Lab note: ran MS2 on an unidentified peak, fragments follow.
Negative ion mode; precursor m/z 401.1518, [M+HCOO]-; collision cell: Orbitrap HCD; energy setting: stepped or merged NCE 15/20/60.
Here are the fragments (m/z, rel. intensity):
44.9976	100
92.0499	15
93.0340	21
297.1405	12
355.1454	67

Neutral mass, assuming [M+HCOO]-: 401.1518 - 44.9982 = 356.1536 Da.
Of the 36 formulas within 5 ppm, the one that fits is C20H21FN2O3 (-0.1 ppm, RDBE 11).
Interpretation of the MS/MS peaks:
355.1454 C20H20FN2O3-, loss of formic acid from the adduct (CH2O2)
297.1405 C18H18FN2O-, loss of C3H4O4
93.0340 C6H5O-, loss of C15H17FN2O4
92.0499 C6H6N-, loss of C15H16FNO5
Parts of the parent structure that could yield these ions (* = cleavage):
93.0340 *Oc1ccccc1
Structure: O=C(COc1ccccc1)NCC1CC(=O)N(Cc2ccc(F)cc2)C1 (C20H21FN2O3).
Some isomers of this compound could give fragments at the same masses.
